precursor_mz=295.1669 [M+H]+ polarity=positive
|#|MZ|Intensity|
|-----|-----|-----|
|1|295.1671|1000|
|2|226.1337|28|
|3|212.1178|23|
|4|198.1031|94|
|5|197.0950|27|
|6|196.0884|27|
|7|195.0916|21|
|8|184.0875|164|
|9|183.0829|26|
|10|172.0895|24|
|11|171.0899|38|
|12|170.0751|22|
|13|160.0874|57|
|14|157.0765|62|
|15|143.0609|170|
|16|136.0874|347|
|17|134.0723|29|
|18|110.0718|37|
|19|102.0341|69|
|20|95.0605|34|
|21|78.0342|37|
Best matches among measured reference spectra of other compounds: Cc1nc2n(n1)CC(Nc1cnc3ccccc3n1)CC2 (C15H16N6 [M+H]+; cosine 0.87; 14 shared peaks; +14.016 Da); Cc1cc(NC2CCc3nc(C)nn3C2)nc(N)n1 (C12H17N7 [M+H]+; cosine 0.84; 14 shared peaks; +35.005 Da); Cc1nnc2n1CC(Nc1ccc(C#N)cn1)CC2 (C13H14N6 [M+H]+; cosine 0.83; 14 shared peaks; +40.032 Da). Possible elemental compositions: C16H18N6 (+1.1 ppm), C15H28ClFS (+4.1 ppm), C15H23ClN4 (-5.1 ppm); 21 CHNOPSFCl formulas within 10 ppm. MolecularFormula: C16H18N6. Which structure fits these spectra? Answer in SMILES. Cc1nc2n(n1)CC(Nc1nc3ccccc3nc1C)CC2. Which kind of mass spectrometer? Bruker timsTOF Pro 2. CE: stepped 20/40/60 eV. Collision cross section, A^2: 172.9.
